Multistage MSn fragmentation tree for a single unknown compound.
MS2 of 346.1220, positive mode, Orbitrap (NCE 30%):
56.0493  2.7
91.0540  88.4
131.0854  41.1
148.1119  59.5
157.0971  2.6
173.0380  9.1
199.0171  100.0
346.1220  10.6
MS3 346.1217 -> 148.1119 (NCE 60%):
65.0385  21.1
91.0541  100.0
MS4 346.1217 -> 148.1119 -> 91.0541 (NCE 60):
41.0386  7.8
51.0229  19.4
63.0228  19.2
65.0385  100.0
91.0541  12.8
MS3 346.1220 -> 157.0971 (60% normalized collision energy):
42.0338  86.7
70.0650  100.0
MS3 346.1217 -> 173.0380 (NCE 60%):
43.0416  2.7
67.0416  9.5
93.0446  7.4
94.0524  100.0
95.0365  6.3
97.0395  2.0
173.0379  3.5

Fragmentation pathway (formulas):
C17H20N3O3S+ -(C7H6N2O3S)-> C10H14N+ -(C3H7N)-> C7H7+
C17H20N3O3S+ -(C11H11NO)-> C6H9N2O2S+
1. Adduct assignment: [M+H]+
2. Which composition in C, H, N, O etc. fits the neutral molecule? C17H19N3O3S
3. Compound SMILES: O=C(Nc1ccc(S(C)(=O)=O)cn1)N1CC(C)(c2ccccc2)C1
